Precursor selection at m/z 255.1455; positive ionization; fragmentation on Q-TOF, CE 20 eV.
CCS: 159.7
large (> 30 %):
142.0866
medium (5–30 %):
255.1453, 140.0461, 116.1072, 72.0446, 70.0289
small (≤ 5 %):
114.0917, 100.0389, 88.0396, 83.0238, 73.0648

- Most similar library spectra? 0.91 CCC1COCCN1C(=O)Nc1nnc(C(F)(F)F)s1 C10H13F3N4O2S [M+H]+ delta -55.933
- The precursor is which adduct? [M+H]+
- Elemental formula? C11H18N4O3
- What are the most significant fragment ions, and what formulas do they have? 142.0866 C7H12NO2+; 140.0461 C5H6N3O2+; 116.1072 C6H14NO+; 72.0446 C3H6NO+; 70.0289 C3H4NO+
- Inferred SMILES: CCC1CN(C(=O)NCc2nc(C)no2)CCO1
